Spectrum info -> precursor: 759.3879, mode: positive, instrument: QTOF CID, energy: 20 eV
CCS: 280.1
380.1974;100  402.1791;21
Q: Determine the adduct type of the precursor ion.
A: [2M+H]+
Q: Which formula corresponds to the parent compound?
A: C22H25N3O3
Q: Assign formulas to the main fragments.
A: 380.1974 C22H26N3O3+
